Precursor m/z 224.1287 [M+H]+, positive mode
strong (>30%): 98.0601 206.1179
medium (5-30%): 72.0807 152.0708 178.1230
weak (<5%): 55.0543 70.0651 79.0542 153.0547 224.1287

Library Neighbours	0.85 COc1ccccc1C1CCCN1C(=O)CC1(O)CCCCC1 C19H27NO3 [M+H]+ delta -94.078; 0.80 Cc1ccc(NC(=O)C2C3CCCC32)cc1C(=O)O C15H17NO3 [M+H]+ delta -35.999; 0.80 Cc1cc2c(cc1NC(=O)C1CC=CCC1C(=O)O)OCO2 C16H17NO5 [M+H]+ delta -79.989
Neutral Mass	223.1208
Formula	C12H17NO3
Fragments	206.1179 C12H16NO2+; 178.1230 C11H16NO+; 152.0708 C8H10NO2+; 98.0601 C5H8NO+; 72.0807 C4H10N+
Instrument	Orbitrap ID-X
Collision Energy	30% (normalized)
